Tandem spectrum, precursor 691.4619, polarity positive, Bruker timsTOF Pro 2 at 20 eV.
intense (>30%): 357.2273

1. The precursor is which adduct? [2M+Na]+
2. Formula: C18H30N4O2
3. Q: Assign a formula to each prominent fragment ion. 357.2273 C18H30N4NaO2+
